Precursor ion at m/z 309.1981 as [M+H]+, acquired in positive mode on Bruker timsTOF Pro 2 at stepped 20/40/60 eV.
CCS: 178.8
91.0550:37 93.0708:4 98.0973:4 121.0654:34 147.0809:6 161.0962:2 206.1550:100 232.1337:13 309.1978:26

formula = C17H25FN2O2
smiles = COc1ccccc1CC1CCN(C(=O)NCCCF)CC1
